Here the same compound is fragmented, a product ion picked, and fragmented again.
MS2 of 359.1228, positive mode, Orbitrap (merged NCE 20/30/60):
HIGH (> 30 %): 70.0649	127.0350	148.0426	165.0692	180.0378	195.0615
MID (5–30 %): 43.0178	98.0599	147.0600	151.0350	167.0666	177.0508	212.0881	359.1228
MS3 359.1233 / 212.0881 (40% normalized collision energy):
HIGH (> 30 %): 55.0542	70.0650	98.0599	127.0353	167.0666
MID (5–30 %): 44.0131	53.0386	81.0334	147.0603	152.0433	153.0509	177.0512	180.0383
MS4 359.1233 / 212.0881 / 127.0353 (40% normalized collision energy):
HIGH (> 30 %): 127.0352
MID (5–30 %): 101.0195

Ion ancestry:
C16H21F2N2O3S+, minus C5H9NO2S gives C11H12F2NO+, minus C4H7NO gives C7H5F2+
Q: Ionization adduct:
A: [M+H]+
Q: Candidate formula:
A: C16H20F2N2O3S
Q: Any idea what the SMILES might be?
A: CC1(c2ccc(F)c(F)c2)CC1C(=O)NC1CC(NS(C)(=O)=O)C1
